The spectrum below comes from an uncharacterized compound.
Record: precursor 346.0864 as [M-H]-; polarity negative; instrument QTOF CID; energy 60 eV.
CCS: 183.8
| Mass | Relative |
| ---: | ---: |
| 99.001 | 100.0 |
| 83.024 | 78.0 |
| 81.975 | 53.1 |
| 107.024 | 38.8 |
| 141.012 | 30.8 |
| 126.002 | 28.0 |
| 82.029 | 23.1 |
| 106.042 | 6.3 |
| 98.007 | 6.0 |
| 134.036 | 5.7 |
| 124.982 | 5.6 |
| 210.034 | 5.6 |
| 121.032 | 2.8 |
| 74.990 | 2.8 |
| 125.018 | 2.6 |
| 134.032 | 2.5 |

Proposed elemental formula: C16H17N3O4S
What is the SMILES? n1c(C(=O)N2CCOc3cc(OC)ccc3C2)csc1NC(C)=O
